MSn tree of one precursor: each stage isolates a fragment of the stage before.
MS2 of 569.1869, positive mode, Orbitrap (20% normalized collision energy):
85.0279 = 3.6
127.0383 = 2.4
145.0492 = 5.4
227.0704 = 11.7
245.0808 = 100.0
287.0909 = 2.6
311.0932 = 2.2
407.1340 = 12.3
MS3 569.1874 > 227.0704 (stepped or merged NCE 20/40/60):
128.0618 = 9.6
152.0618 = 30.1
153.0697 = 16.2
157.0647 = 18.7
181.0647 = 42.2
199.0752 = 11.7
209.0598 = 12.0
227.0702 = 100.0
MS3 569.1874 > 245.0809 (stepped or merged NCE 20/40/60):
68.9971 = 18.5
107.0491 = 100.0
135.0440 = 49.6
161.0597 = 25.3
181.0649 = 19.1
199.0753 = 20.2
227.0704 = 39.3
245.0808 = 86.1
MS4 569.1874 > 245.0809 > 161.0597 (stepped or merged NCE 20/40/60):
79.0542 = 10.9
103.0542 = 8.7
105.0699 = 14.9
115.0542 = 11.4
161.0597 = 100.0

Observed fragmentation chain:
C26H33O14+ -(C12H22O11)-> C14H11O3+
C26H33O14+ -(C12H20O10)-> C14H13O4+ -(C4H4O2)-> C10H9O2+
Adduct: [M+H]+
Formula: C26H32O14
Class: Stilbene glycosides
Smiles: OCC1OC(Oc2cc(O)cc(C=Cc3ccc(OC4OC(CO)C(O)C(O)C4O)cc3O)c2)C(O)C(O)C1O
Name: Mulberroside A
